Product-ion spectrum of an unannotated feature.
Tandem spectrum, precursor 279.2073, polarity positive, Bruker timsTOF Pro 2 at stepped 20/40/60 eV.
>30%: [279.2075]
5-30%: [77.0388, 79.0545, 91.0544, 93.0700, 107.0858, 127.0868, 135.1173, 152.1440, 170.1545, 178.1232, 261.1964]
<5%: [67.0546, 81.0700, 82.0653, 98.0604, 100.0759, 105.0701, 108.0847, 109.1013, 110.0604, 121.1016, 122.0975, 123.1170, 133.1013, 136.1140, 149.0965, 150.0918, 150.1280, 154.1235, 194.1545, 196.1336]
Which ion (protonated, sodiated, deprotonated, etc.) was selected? [M+H]+. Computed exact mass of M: 278.1994. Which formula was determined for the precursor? C16H27N2O2+. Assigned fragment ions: 261.1964 C16H25N2O+, 170.1545 C10H20NO+, 152.1440 C10H18N+. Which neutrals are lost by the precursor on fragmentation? H2O (water) to 261.1964. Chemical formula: C16H26N2O2. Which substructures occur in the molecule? amide; alcohol; nitrile; piperidine. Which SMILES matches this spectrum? CC(C)(C#N)CC(=O)N1CCC2(CCC(O)CC2)CC1.
